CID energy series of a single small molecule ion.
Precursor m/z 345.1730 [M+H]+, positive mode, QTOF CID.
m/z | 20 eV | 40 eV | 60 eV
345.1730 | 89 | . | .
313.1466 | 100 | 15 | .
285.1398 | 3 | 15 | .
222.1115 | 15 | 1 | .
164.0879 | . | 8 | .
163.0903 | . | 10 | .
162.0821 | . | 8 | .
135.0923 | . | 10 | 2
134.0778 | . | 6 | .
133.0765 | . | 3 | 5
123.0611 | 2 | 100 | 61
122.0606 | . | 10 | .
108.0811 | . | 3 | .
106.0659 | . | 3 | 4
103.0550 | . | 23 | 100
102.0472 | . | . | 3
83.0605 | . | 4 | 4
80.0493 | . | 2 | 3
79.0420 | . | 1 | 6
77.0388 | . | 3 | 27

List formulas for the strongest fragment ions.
313.1466 C17H18FN4O+; 222.1115 C10H14N4O2+; 123.0611 C8H8F+; 77.0388 C6H5+
Write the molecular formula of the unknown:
C18H21FN4O2
Proper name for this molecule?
methyl 6-{4-[1-(3-fluorophenyl)ethyl]piperazin-1-yl}pyridazine-3-carboxylate
Can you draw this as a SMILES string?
COC(=O)c1ccc(N2CCN(C(C)c3cccc(F)c3)CC2)nn1
